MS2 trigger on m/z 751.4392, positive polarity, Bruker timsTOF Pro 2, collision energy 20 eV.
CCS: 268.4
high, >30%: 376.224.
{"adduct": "[2M+H]+", "formula": "C20H29N3O4"}
